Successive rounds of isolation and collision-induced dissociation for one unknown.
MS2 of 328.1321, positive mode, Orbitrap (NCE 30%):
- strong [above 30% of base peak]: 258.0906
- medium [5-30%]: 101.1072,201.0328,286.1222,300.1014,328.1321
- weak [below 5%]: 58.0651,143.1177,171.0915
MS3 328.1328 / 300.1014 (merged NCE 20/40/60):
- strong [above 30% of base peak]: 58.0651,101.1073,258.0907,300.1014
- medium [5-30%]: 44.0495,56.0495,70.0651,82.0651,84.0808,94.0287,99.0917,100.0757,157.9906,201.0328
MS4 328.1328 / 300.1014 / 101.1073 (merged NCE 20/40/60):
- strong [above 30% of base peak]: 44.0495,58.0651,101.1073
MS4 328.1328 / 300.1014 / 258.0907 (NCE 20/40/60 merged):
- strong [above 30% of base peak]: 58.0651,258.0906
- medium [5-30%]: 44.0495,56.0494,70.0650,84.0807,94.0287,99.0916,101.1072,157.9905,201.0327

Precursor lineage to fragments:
C14H22N3O4S+, minus C2H4 gives C12H18N3O4S+, minus C7H5NO4S gives C5H13N2+
C14H22N3O4S+, minus C2H4 gives C12H18N3O4S+, minus C2H2O gives C10H16N3O3S+
{"adduct": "[M+H]+", "formula": "C14H21N3O4S", "smiles": "CCOc1ccncc1S(=O)(=O)N1CCCN(C(C)=O)CC1"}
